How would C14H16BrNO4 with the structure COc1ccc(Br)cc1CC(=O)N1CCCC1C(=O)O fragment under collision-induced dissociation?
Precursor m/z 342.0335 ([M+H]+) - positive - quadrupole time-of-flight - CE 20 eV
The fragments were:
Mass,Height,assignment
70.0656,6,C4H8N+
116.0711,100,C5H10NO2+
168.9670,2,C7H6Br+
198.9758,74,C8H8BrO+
296.0276,12,C13H15BrNO2+
342.0340,69,C14H17BrNO4+
CCS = 167.6
